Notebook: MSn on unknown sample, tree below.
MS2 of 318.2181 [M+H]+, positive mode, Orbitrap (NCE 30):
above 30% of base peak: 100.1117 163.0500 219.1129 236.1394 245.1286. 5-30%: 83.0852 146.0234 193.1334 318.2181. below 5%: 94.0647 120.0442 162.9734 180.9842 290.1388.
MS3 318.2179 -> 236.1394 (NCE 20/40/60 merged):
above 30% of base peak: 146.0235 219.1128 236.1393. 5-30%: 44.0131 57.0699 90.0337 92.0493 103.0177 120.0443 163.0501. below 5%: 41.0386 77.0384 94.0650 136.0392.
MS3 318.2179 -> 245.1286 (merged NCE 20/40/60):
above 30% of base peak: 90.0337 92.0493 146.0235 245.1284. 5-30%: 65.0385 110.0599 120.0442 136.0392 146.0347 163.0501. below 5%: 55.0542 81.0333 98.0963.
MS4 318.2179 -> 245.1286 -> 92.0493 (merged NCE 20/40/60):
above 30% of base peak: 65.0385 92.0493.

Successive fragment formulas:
C18H28N3O2+ -(C6H10)-> C12H18N3O2+
C18H28N3O2+ -(C4H11N)-> C14H17N2O2+ -(C8H11NO2)-> C6H6N+
1. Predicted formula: C18H27N3O2
2. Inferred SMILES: c1(NC(=O)NC2CCCCC2)cccc(C(=O)NCCCC)c1
3. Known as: N-butyl-3-{[(cyclohexylamino)carbonyl]amino}benzamide
